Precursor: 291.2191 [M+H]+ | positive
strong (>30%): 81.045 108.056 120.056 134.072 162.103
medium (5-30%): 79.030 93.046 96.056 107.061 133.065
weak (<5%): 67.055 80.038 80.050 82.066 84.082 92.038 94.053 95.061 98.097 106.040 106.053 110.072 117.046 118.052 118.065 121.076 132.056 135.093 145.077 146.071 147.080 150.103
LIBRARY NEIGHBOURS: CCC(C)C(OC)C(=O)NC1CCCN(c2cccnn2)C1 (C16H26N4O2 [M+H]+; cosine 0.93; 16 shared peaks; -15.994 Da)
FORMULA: C16H26N4O
SMILES: CCC(C)CC(=O)N(C)CC1CCCN1c1cccnn1
INSTRUMENT: Bruker timsTOF Pro 2
COLLISION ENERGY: 60 eV
